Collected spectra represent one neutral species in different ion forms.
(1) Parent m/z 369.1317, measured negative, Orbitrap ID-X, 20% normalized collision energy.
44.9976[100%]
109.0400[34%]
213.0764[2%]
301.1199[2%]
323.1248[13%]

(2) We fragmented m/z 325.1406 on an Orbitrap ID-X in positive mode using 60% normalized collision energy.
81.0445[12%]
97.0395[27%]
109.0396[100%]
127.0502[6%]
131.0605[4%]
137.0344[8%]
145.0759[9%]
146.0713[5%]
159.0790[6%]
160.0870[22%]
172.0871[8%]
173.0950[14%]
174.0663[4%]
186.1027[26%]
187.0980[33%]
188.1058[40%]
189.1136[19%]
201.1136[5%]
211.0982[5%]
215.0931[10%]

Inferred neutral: 324.1335 from 369.1317 as [M+HCOO]-; 324.1333 from 325.1406 as [M+H]+
Formula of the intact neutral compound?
C16H16N6O2
Fragmentation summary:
from the [M+H]+ precursor, 189.1136 C10H13N4+; 187.0980 C10H11N4+; 160.0870 C9H10N3+; 109.0396 C5H5N2O+; 97.0395 C4H5N2O+
In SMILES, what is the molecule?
Cn1cc(-c2cc(CNC(=O)Cn3ncccc3=O)ccn2)cn1
